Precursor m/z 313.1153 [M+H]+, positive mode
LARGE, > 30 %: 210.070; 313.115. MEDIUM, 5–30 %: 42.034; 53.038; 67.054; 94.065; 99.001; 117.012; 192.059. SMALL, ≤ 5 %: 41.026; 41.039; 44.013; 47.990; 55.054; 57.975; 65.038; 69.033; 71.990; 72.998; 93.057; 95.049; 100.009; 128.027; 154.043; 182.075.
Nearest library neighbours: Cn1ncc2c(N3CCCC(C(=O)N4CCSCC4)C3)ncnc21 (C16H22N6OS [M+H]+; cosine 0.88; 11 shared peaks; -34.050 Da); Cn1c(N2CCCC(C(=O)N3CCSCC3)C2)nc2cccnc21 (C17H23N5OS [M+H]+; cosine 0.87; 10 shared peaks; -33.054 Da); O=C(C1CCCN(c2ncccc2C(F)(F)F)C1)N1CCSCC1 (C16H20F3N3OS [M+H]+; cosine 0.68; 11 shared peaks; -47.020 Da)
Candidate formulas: C12H19ClF6 (+0.2 ppm), C9H17FN4O7 (-0.3 ppm), C14H26Cl2OS (-0.4 ppm), C13H20N4OS2 (+0.5 ppm), C11H22FN2O3PS (+2.4 ppm); 28 CHNOPSFCl formulas within 5 ppm
Empirical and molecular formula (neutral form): C13H20N4OS2
Q: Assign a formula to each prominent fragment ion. 210.070 C9H12N3OS+; 192.059 C9H10N3S+; 99.001 C3H3N2S+; 94.065 C6H8N+; 67.054 C5H7+; 65.038 C5H5+; 53.038 C4H5+; 42.034 C2H4N+
Predicted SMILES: C1CN(C(=O)C2CCCN(c3nnc(C)s3)C2)CCS1
Instrument: Orbitrap ID-X, MSn scans merged into one pseudo-MS2
CE: NCE 20/30/40/60 merged
